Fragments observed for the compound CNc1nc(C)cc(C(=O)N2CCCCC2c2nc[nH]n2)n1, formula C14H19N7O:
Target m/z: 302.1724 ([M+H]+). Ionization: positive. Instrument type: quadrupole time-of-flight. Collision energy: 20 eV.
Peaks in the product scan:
   Product m/z           Int.
        84.081             17
       122.072             11
       136.087              7
       150.067              5
       179.093              2
       219.100              6
       233.140             54
       246.136              2
       284.163              9
       302.173            100
